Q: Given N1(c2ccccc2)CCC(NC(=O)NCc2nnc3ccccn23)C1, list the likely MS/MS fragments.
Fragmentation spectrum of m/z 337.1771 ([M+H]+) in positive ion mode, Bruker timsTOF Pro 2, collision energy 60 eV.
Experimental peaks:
77.0398: 9 C6H5+, 78.0349: 27 C5H4N+, 93.0450: 3 C5H5N2+, 104.0498: 7 C7H6N+, 120.0562: 11 C6H6N3+, 132.0564: 100 C7H6N3+, 144.0813: 5 C10H10N+, 146.0974: 10 C10H12N+, 175.0626: 4 C8H7N4O+
